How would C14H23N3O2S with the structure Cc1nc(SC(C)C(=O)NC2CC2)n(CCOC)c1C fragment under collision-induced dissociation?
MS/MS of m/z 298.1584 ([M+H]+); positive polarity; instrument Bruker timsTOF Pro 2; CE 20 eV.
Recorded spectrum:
241.101   100, 298.159   54, 185.075   6, 213.107   6, 187.091   4, 155.065   3
Collision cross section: 171.1
